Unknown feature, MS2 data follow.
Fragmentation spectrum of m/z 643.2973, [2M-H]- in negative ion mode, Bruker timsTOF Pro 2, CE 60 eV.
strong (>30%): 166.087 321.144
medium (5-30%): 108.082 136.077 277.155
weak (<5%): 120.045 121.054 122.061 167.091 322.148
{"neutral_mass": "322.1529", "precursor_ion": "C32H43N4O10-", "fragments": "321.144 C16H21N2O5-, 277.155 C15H21N2O3-, 166.087 C9H12NO2-, 136.077 C8H10NO-, 108.082 C7H10N-", "formula": "C16H22N2O5", "smiles": "Cc1cc(C2(C(=O)N3CCCC(C(=O)O)C3)CCOCC2)on1"}
